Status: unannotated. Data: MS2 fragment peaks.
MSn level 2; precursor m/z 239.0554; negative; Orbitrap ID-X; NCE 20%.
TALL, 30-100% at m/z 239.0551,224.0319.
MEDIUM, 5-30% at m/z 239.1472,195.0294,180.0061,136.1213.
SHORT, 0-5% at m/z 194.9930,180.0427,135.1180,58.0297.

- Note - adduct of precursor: [M-H]-
- Exact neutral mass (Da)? 240.0634
- Exercise: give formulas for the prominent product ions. 224.0319 C10H8O6-, 195.0294 C9H7O5-, 180.0427 C9H8O4-, 180.0061 C8H4O5-
- Suggest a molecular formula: C11H12O6
- How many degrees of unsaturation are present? 6
- Annotated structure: C1(=O)OC(C(C)O)c2c1cc(O)c(OC)c2O
